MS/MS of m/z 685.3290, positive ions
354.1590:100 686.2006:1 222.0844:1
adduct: [2M+Na]+
neutral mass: 331.1696
formula: C18H22FN3O2
instrument: Bruker timsTOF Pro 2
collision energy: stepped 20/40/60 eV
ccs: 258.8
